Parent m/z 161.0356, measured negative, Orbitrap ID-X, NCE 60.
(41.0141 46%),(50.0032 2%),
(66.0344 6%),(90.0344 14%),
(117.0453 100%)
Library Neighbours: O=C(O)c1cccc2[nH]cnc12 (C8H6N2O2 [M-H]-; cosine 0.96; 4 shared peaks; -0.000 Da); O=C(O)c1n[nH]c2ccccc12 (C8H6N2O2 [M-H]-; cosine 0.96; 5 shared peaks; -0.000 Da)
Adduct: [M-H]-
Formula: C8H6N2O2
Groups: carboxylic acid; benzene ring; pyrazole
Smiles: O=C(O)c1cccc2cn[nH]c12
Name: 1H-Indazole-7-carboxylic acid
